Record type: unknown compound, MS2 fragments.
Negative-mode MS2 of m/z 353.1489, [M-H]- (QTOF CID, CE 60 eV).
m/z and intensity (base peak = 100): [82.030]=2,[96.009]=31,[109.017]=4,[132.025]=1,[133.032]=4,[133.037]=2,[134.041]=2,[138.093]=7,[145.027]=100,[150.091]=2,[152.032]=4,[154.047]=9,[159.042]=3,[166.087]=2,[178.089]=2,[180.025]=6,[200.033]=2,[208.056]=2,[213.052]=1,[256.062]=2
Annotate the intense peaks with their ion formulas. 154.047 C8H6F2N-, 152.032 C8H4F2N-, 145.027 C7H4F3-, 109.017 C5H3NO2-, 96.009 C4H2NO2-
Give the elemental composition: C18H21F3N2O2
Give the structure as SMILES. O=C(NCc1ccc(C(F)(F)F)cc1)C1CC(=O)N(C2CCCC2)C1
